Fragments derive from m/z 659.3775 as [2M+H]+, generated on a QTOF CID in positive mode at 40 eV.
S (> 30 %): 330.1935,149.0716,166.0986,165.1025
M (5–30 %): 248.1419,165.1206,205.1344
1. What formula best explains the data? C17H23N5O2
2. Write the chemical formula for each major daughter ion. 330.1935 C17H24N5O2+; 205.1344 C12H17N2O+; 166.0986 C8H12N3O+; 165.1025 C9H13N2O+; 149.0716 C8H9N2O+
3. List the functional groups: amide, pyridine, pyrazole
4. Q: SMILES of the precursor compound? c1cc(N(C)C)ncc1C(=O)NC1CCCOC1c1cnn(C)c1
5. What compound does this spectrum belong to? 6-(dimethylamino)-N-[(2R,3S)-2-(1-methyl-1H-pyrazol-4-yl)oxan-3-yl]pyridine-3-carboxamide
